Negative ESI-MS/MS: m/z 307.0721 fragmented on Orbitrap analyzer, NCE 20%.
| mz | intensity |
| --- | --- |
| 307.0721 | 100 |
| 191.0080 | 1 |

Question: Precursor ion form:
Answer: [M-H]-
Question: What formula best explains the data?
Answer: C15H14F2N2OS
Question: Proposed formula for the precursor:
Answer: C15H13F2N2OS-
Question: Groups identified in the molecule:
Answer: amide, benzene ring, thiazole, aryl fluoride
Question: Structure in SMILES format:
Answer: O=C(Nc1nc(-c2ccc(F)cc2F)cs1)C1CCCC1
